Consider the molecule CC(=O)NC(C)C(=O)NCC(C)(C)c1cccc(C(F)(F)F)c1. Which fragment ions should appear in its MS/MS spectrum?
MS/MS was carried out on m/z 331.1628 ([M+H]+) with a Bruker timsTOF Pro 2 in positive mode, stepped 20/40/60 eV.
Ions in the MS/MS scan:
>30% | 218.1163 [C11H15F3N+] / 159.0425
5-30% | 201.0894 [C11H12F3+] / 289.1533 [C14H20F3N2O+] / 114.0556 [C5H8NO2+] / 86.0610 [C4H8NO+] / 109.0455
<5% | 173.0584 [C9H8F3+]
Ion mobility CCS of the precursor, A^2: 169.6
